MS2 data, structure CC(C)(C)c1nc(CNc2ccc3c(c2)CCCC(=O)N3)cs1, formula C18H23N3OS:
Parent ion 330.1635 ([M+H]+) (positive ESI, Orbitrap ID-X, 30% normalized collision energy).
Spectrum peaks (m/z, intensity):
intense [over 30%]: 154.069 [C8H12NS+]
moderate [5 to 30%]: 213.103; 176.095 [C10H12N2O+]
faint [up to 5%]: 330.164 [C18H24N3OS+]; 172.079; 116.017; 98.006 [C4H4NS+]
